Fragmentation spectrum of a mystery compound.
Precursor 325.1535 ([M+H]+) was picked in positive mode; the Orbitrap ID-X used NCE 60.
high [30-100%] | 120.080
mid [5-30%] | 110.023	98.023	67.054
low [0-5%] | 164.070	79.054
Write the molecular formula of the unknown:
C19H20N2O3
Functional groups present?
amide, imide, benzene ring
Tentative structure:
CC(=O)N(CN1C(=O)C2C3C=CC(C3)C2C1=O)c1ccc(C)cc1
